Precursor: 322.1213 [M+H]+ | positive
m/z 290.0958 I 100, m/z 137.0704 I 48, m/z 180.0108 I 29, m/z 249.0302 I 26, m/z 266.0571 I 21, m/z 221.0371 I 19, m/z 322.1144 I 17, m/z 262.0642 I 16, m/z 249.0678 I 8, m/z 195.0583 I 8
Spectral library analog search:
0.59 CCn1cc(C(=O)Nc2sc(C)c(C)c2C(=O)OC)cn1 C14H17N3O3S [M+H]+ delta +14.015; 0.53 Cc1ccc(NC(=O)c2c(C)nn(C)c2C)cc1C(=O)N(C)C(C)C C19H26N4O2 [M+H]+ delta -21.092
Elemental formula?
C15H19N3O3S
Fragmentation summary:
290.0958 C14H16N3O2S+; 262.0642 C12H12N3O2S+; 180.0108 C8H6NO2S+; 137.0704 C7H9N2O+
Elucidated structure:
CCn1cc(C(=O)Nc2sc(C)c(C)c2C(=O)OC)c(C)n1
Instrument:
Orbitrap ID-X
Which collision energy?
NCE 30%
